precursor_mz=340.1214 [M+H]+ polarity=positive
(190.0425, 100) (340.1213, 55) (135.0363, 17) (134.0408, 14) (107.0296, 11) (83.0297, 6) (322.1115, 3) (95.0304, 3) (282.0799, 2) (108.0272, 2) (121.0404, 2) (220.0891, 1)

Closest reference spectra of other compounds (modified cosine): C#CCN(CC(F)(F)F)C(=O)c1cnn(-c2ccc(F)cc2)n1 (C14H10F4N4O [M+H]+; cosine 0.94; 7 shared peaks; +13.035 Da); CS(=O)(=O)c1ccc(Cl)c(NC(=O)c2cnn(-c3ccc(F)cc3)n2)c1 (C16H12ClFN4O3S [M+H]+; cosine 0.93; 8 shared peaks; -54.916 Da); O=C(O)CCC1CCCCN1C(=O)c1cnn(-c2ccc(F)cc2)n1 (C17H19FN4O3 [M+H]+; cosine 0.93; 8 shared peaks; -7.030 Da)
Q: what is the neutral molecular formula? C17H14FN5O2
Parent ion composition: C17H15FN5O2+
Assign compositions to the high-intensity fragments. 190.0425 C9H5FN3O+
Total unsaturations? 13
Proposed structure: c1(F)ccc(-n2ncc(C(=O)N3CC(C)Oc4ncccc43)n2)cc1
Instrument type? Bruker timsTOF Pro 2
CE: stepped 20/40/60 eV
Collision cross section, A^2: 180.0
